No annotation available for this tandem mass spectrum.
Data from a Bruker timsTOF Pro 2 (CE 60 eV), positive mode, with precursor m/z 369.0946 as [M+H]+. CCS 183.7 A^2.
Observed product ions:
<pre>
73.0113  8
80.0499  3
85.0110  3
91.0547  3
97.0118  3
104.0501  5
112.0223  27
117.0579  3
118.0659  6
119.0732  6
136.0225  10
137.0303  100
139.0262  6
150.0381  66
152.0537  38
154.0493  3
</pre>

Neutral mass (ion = [M+H]+): 369.0946 - 1.0073 = 368.0873 Da.
Entry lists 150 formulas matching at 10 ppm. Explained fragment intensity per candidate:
C13H21FN2O5S2 -0.7 ppm, 100%
C11H15F3N6O3S -1.4 ppm, 100%
C16H20N2O4S2 +2.4 ppm, 100%
Fragment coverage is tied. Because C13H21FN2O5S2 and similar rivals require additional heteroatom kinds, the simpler C16H20N2O4S2 is chosen (+2.4 ppm; RDBE 8).
Sub-formulas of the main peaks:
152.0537 C8H10NS+, loss of C8H11NO4S
150.0381 C8H8NS+, loss of C8H13NO4S
137.0303 C7H7NS+, loss of C9H14NO4S
136.0225 C7H6NS+, loss of C9H15NO4S
112.0223 C5H6NS+, loss of C11H15NO4S
Formula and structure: C16H20N2O4S2; COc1cc(OC)cc(S(=O)(=O)NC(c2ncc(C)s2)C2CC2)c1
